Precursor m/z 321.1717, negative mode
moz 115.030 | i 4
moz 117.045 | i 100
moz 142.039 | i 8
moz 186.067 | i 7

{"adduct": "[M-H]-", "formula": "C19H22N4O", "fragments": "186.067 C10H8N3O-, 142.039 C8H4N3-, 117.045 C7H5N2-, 115.030 C7H3N2-", "rdbe": "11", "name": "N-[1-(dimethylamino)-3-phenylpropan-2-yl]-1H-indazole-7-carboxamide", "smiles": "CN(C)CC(Cc1ccccc1)NC(=O)c1cccc2cn[nH]c12", "instrument": "Bruker timsTOF Pro 2", "collision_energy": "60 eV", "ccs": "183.2"}
